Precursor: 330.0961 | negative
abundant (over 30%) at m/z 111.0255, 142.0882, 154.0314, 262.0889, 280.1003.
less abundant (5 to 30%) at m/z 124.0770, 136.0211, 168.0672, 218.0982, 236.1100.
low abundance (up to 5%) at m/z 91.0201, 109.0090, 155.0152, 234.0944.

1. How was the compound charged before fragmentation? [M-H]-
2. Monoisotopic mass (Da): 331.1031
3. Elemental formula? C15H16F3NO4
4. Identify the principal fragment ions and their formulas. 280.1003 C14H15FNO4-; 262.0889 C14H13FNO3-; 236.1100 C13H15FNO2-; 218.0982 C13H13FNO-; 154.0314 C7H5FNO2-; 142.0882 C7H12NO2-; 124.0770 C7H10NO-; 111.0255 C6H4FO-
5. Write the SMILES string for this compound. O=C(NC1CCC(C(=O)O)CC1)c1ccc(F)cc1OC(F)F
6. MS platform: Bruker timsTOF Pro 2
7. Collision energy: 40 eV
8. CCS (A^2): 176.7
